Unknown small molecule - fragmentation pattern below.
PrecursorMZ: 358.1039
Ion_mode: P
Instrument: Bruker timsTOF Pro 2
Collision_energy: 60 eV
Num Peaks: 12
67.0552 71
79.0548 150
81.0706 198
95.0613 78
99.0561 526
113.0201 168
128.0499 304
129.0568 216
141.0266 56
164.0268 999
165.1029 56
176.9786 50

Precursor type [M+H]+; M(neutral) = 358.1039 - 1.0073 = 357.0966 Da.
Formula: C15H17F2N3O3S, +2.1 ppm, RDBE 8 (one of 102 candidates at 10 ppm).
Explaining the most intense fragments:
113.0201 C6H3F2+, loss of C9H15N3O3S
99.0561 C4H7N2O+, loss of C11H11F2NO2S
81.0706 C6H9+, loss of C9H9F2N3O3S
79.0548 C6H7+, loss of C9H11F2N3O3S
67.0552 C5H7+, loss of C10H11F2N3O3S
Annotated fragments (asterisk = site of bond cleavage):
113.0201 *c1cc(F)ccc1F
99.0561 *Cc1nnc(C)o1
81.0706 *CC1CCC(*)C1
79.0548 *CC1CCC(*)C1
Conclusion: 2,5-difluoro-N-[(1S,3R)-3-[(5-methyl-1,3,4-oxadiazol-2-yl)methyl]cyclopentyl]benzene-1-sulfonamide, C15H17F2N3O3S, Cc1nnc(CC2CCC(NS(=O)(=O)c3cc(F)ccc3F)C2)o1.
